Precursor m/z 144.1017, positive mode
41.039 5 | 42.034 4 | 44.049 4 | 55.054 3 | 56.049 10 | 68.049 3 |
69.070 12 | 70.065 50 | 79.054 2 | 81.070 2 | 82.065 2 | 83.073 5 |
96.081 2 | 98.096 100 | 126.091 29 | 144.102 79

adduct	[M+H]+
candidate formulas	C7H13NO2 (-1.4 ppm)
formula	C7H13NO2
fragments	126.091 C7H12NO+; 98.096 C6H12N+; 83.073 C5H9N+; 70.065 C4H8N+; 69.070 C5H9+; 56.049 C3H6N+; 42.034 C2H4N+; 41.039 C3H5+
smiles	CC1(C(=O)O)CCCNC1
instrument	Orbitrap ID-X, MSn scans merged into one pseudo-MS2
collision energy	stepped or merged NCE 20/30/40/45/60
